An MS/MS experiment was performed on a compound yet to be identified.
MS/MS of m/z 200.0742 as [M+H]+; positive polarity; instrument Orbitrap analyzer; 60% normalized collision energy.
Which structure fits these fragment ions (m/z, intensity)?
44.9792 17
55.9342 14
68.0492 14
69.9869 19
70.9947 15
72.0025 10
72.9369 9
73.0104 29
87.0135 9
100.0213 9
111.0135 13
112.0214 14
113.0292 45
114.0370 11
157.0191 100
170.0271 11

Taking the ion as [M+H]+, the neutral mass is 200.0742 - 1.0073 = 199.0669 Da.
Candidate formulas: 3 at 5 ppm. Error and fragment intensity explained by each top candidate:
C7H7F2N5 -0.1 ppm, 37%
C9H13NO2S +1.1 ppm, 93%
C6H14FNO3S -4.6 ppm, 19%
Under C9H13NO2S, m/z 113.0292 reads as C5H7NS+; under C7H7F2N5 it has no valid formula.
Fragment-based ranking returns C9H13NO2S; error = +1.1 ppm, RDBE = 4.
Consistent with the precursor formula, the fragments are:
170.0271 C7H8NO2S+, loss of C2H6
157.0191 C6H7NO2S+, loss of C3H7
114.0370 C5H8NS+, loss of C4H6O2
113.0292 C5H7NS+, loss of C4H7O2
112.0214 C5H6NS+, loss of C4H8O2
111.0135 C5H5NS+, loss of C4H9O2
100.0213 C4H6NS+, loss of C5H8O2
Substructures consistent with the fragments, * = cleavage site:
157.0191 *Cc1nc(C)c(C(=O)O)s1
114.0370 *Cc1nc(C)c(*)s1
113.0292 *Cc1nc(C)c(*)s1
112.0214 *Cc1nc(C)c(*)s1
We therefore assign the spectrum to Cc1nc(CC(C)C)sc1C(=O)O, a compound of formula C9H13NO2S.
